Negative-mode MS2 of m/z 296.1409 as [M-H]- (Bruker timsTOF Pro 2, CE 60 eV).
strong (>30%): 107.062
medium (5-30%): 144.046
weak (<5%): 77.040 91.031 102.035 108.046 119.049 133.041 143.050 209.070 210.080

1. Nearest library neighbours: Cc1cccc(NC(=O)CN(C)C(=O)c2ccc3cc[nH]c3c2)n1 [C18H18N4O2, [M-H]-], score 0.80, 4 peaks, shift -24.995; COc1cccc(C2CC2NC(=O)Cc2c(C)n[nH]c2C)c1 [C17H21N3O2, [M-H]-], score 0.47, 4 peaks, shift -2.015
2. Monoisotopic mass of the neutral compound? 297.1477
3. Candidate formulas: C17H19N3O2 (+1.5 ppm), C12H22F3N3S (-1.6 ppm), C11H25Cl2N5 (-1.8 ppm), C12H25FNO4P (-7.9 ppm); 23 CHNOPSFCl formulas within 10 ppm
4. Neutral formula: C17H19N3O2
5. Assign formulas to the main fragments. 144.046 C9H6NO-; 133.041 C7H5N2O-; 107.062 C6H7N2-
6. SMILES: c1cc(C(=O)NCCC)cc(C(=O)Nc2ccnc(C)c2)c1
